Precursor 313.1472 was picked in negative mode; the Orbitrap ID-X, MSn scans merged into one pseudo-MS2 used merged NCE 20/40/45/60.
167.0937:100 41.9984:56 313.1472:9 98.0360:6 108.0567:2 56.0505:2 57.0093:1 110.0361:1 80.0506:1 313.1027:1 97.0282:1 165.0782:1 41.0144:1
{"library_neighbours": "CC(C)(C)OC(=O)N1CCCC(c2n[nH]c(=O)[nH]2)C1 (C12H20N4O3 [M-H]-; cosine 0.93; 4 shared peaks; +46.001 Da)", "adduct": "[M-H]-", "formula": "C14H20F2N4O2", "rdbe": "6", "smiles": "O=C(C1CCC(F)(F)CC1)N1CCCC(c2nc(=O)[nH][nH]2)C1"}
